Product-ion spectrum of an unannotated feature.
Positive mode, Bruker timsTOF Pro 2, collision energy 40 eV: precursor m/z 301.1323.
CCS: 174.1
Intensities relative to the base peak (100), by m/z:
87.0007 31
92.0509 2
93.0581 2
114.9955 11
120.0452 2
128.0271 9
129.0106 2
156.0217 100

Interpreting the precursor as [M+H]+ gives M = 301.1323 - 1.0073, i.e. 300.1250 Da.
formula_candidates=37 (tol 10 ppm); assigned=C14H21ClN2O3; error=+3.2 ppm; rdbe=5
Fragment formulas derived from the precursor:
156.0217 C7H7ClNO+, loss of C7H15NO2
128.0271 C6H7ClN+, loss of C8H15NO3
Q: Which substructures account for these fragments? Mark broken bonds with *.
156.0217 *Cc1cnc(OC)c(Cl)c1
128.0271 *Cc1cnc(*)c(Cl)c1
Annotated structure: {4-[(5-chloro-6-methoxypyridin-3-yl)methyl]-6,6-dimethylmorpholin-2-yl}methanol (C14H21ClN2O3), C1C(CO)OC(C)(C)CN1Cc1cnc(OC)c(Cl)c1
